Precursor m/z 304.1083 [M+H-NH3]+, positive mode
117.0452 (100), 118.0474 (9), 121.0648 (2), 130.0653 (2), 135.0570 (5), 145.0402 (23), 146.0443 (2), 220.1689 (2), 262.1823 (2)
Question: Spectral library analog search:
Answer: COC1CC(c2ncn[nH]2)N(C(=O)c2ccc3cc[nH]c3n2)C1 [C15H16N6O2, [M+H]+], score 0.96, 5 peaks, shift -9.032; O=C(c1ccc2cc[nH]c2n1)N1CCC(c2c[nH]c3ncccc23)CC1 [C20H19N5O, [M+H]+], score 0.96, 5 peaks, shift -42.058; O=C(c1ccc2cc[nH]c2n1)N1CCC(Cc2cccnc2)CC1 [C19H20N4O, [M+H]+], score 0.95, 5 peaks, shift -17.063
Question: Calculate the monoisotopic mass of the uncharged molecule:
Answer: 320.1273
Question: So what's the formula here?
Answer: C18H16N4O2
Question: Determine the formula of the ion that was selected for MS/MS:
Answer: C18H14N3O2+
Question: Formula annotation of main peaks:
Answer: 145.0402 C8H5N2O+, 117.0452 C7H5N2+
Question: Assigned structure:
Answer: NC(=O)C1Cc2ccccc2CN1C(=O)c1ccc2cc[nH]c2n1
Question: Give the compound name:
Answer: (3S)-2-{1H-pyrrolo[2,3-b]pyridine-6-carbonyl}-1,2,3,4-tetrahydroisoquinoline-3-carboxamide
Question: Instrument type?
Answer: Bruker timsTOF Pro 2
Question: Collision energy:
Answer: 40 eV
Question: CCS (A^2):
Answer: 173.4
